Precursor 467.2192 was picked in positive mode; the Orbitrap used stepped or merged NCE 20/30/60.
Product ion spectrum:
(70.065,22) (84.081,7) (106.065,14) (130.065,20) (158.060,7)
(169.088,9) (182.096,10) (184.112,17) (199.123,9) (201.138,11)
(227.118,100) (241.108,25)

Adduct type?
[M+H]+
Composition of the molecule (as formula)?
C27H26N6O2
Structural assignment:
O=C(Nc1cccc(Cn2nc3ccccn3c2=O)c1)N1CCCC(c2cc3ccccc3[nH]2)C1
